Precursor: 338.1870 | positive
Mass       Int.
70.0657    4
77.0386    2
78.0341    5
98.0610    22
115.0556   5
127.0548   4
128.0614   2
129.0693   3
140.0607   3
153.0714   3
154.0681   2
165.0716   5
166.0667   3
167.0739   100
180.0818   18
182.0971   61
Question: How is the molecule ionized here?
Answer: [M+H]+
Question: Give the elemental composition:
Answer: C20H23N3O2
Question: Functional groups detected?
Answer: amide, lactam, benzene ring, pyridine
Question: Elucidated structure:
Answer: CC(NC(=O)CCN1CCCC1=O)c1ccc(-c2cccnc2)cc1
Question: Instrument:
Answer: Bruker timsTOF Pro 2
Question: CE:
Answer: 60 eV
Question: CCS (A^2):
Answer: 188.9
